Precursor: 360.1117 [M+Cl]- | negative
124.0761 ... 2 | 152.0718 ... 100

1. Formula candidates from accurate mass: C18H19N3O3 (-1.1 ppm), C14H23F3NO2P (+1.4 ppm), C11H24FN5OS2 (+5.1 ppm); 39 CHNOPSFCl formulas within 10 ppm
2. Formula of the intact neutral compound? C18H19N3O3
3. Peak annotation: 152.0718 C8H10NO2-
4. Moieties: amide; imide; nitrile; benzene ring
5. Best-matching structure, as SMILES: N#Cc1cccc(NC(=O)CCN2C(=O)C3CCCCC3C2=O)c1
6. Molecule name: N-(3-cyanophenyl)-3-(1,3-dioxo-octahydro-1H-isoindol-2-yl)propanamide
7. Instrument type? Bruker timsTOF Pro 2
8. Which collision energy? 40 eV
9. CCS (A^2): 184.4
